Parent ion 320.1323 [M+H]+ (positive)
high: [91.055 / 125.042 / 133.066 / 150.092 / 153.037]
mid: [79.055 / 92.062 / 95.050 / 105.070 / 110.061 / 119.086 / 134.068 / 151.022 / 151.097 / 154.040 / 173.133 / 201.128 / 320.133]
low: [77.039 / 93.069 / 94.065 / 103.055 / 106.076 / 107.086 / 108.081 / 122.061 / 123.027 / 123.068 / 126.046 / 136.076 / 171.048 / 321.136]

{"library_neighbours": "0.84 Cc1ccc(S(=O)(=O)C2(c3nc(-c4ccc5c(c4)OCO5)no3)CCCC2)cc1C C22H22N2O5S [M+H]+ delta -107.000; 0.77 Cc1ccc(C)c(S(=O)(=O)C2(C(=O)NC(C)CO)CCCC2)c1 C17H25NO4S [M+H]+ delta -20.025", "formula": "C17H21NO3S", "precursor_ion": "C17H22NO3S+", "fragments": "153.037 C8H9OS+; 150.092 C9H12NO+; 133.066 C9H9O+; 125.042 C7H9S+; 91.055 C7H7+", "groups": "amide; sulfone; benzene ring; alkyne", "smiles": "C#CCNC(=O)C1(S(=O)(=O)c2cc(C)ccc2C)CCCC1", "instrument": "Bruker timsTOF Pro 2", "collision_energy": "stepped 20/40/60 eV", "ccs": "169.6"}
